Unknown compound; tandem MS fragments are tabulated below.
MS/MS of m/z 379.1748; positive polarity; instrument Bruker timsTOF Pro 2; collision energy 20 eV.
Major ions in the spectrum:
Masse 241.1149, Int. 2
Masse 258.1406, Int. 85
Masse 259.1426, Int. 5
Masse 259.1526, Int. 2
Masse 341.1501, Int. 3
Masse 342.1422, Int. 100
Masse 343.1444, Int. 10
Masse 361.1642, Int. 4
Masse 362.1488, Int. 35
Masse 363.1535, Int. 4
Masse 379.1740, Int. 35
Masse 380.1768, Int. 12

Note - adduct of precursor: [M+H]+. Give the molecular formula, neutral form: C19H21F3N4O. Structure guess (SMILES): NCC(F)(F)CC(=O)N1CCC(c2nccc(-c3ccc(F)cc3)n2)CC1.
